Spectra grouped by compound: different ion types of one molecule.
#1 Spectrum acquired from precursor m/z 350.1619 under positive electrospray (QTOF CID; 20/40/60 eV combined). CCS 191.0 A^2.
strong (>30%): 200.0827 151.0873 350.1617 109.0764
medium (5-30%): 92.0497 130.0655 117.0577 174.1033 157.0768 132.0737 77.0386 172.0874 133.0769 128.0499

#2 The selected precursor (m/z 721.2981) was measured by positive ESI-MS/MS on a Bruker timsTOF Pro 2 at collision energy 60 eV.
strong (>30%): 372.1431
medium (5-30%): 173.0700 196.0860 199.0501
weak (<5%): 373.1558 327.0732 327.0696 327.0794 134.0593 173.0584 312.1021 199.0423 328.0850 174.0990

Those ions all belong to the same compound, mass 349.1546 from 350.1619 as [M+H]+; 349.1544 from 721.2981 as [2M+Na]+.
1. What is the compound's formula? C19H19N5O2
2. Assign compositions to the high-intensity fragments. from the [M+H]+ precursor, 200.0827 C11H10N3O+; 151.0873 C8H11N2O+; 117.0577 C8H7N+; 109.0764 C6H9N2+; 92.0497 C6H6N+
3. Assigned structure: c1ccc(-n2cc(C)c(NC(=O)Nc3ccc(NC(C)=O)cc3)n2)cc1
